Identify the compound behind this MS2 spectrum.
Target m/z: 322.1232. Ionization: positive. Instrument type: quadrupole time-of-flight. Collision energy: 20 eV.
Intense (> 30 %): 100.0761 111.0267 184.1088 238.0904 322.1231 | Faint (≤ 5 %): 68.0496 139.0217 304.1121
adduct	[M+H]+
formula	C15H19N3O3S
smiles	C(C)(C(=O)N1CC(OC)CC1c1nc(C)no1)c1ccsc1
